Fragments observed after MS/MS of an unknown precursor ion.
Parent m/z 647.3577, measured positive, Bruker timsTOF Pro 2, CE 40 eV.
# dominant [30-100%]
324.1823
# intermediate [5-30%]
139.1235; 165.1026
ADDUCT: [2M+H]+
FORMULA: C18H21N5O
NAME: 3,5-dimethyl-1-propyl-N-[3-(1H-pyrazol-5-yl)phenyl]-1H-pyrazole-4-carboxamide
SMILES: CCCn1nc(C)c(C(=O)Nc2cccc(-c3ccn[nH]3)c2)c1C
